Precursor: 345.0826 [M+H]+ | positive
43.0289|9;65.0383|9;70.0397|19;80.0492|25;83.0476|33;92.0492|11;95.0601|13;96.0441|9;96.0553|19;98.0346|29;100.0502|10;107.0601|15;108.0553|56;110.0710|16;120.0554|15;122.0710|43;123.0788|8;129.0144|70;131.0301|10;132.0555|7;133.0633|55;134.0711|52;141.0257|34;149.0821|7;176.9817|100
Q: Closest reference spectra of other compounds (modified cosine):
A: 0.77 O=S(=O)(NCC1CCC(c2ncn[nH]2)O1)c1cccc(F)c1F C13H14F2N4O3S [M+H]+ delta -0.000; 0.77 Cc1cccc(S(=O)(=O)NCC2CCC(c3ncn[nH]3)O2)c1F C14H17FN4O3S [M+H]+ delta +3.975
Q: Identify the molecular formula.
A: C13H14F2N4O3S
Q: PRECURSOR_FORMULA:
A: C13H15F2N4O3S+
Q: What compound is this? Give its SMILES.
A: O=S(=O)(NCC1CCC(c2ncn[nH]2)O1)c1ccc(F)cc1F
Q: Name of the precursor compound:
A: 2,4-difluoro-N-{[(2R,5S)-5-(1H-1,2,4-triazol-5-yl)oxolan-2-yl]methyl}benzene-1-sulfonamide
Q: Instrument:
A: Orbitrap ID-X
Q: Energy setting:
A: NCE 60
